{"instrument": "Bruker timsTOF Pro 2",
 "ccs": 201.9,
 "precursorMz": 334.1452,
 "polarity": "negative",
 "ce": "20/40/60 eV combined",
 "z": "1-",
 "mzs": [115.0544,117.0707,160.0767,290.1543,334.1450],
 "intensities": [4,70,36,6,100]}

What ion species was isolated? [M-H]-. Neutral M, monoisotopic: 335.1521. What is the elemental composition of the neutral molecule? C21H21NO3. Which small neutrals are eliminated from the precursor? CO2 (carbon dioxide) to 290.1543. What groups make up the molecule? carboxylic acid, amide, benzene ring, pyrrolidine. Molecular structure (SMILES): O=C(O)C1CN(C(=O)c2ccc3c(c2)CCC3)CC1c1ccccc1. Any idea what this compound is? rac-(3R,4R)-1-(2,3-dihydro-1H-indene-5-carbonyl)-4-phenylpyrrolidine-3-carboxylic acid.
